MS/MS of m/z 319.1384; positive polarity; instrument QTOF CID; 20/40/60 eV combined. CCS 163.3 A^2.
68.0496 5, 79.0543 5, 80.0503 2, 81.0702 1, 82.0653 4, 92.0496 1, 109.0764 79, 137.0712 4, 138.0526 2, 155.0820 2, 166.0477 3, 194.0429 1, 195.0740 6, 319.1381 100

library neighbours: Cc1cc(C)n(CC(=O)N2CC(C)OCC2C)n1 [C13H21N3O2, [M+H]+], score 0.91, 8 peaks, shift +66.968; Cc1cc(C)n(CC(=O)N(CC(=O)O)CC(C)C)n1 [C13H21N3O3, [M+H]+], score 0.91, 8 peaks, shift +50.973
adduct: [M+H]+
candidate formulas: C16H19FN4S (-1.0 ppm), C13H17F3N4O2 (+2.4 ppm), C16H24F2S2 (+7.5 ppm); 44 CHNOPSFCl formulas within 10 ppm
formula: C13H17F3N4O2
fragments: 195.0740 C7H10F3N2O+, 166.0477 C6H7F3NO+, 137.0712 C7H9N2O+, 109.0764 C6H9N2+, 82.0653 C5H8N+, 68.0496 C4H6N+
groups: amide; pyrrolidine; pyrazole; trifluoromethyl
smiles: N1(C(=O)Cn2nc(C)cc2C)CC(C(N)=O)C(C(F)(F)F)C1
